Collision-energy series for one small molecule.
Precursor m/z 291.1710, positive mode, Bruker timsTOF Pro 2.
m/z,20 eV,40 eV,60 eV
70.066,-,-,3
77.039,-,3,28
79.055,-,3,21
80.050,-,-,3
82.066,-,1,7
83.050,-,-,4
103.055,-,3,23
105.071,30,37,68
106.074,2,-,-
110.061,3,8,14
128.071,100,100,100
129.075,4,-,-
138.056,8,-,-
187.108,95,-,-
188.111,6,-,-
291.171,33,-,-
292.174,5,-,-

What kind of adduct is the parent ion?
[M+H]+
Main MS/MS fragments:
187.108 C8H15N2O3+; 128.071 C6H10NO2+; 110.061 C6H8NO+; 105.071 C8H9+; 103.055 C8H7+; 79.055 C6H7+; 77.039 C6H5+
Give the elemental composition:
C16H22N2O3
Annotation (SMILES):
CC(c1ccccc1)N(C)C(=O)CN1CCC(C(=O)O)C1
